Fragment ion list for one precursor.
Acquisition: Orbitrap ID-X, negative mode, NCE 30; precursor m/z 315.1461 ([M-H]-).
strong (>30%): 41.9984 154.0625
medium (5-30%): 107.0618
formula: C16H20N4O3
smiles: CCc1ccc(NC(=O)NCc2cn(C)c(=O)[nH]c2=O)cc1C
